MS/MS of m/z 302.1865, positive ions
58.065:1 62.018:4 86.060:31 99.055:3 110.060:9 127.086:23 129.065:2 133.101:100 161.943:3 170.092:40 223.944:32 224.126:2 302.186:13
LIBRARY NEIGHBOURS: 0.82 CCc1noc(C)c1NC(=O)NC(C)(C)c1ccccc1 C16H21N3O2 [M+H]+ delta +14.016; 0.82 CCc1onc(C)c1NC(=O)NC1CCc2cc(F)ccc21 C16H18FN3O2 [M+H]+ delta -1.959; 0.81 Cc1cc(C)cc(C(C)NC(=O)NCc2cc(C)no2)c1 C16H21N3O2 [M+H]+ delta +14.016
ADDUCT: [M+H]+
FORMULA: C17H23N3O2
FRAGMENTS: 170.092 C7H12N3O2+, 133.101 C10H13+, 127.086 C6H11N2O+, 110.060 C6H8NO+
SMILES: CCc1onc(C)c1NC(=O)NC(C)c1cc(C)cc(C)c1
INSTRUMENT: Orbitrap ID-X
COLLISION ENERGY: NCE 15
